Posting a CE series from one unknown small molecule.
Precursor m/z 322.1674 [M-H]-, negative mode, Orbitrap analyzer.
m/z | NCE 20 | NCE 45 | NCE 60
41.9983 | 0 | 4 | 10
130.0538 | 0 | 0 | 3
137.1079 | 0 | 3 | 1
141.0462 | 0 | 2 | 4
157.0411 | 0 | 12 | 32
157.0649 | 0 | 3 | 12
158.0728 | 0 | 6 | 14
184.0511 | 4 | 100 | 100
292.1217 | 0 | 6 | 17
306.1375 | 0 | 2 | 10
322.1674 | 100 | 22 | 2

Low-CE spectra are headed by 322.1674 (C18H20N5O-); high-CE spectra are headed by 184.0511 (C10H6N3O-).
fragments: 292.1217 C16H14N5O-, 184.0511 C10H6N3O-, 158.0728 C9H8N3-, 41.9983 CNO-
formula: C18H21N5O
smiles: Cn1cc(C(=O)Nc2cccc(-c3cn[nH]c3)c2)c(C(C)(C)C)n1
